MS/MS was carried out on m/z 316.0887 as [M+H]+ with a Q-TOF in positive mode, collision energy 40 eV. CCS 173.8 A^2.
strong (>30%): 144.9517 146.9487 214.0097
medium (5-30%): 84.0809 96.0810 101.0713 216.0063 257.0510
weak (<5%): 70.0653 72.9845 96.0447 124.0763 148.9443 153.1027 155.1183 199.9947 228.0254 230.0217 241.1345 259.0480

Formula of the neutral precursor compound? C13H18ClN3O2S
Proposed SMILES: CNC(=O)CN1CCC(NC(=O)c2ccc(Cl)s2)CC1
